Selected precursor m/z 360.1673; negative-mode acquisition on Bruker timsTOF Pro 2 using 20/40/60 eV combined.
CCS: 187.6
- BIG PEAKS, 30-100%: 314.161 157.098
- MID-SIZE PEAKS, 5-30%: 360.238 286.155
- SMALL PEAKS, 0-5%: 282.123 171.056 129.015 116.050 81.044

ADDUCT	[M+HCOO]-
FORMULA	C16H21N5O2
NAME	3-ethyl-N-[(1-phenyl-1H-1,2,3-triazol-4-yl)methyl]morpholine-4-carboxamide
SMILES	C(=O)(NCc1cn(-c2ccccc2)nn1)N1CCOCC1CC
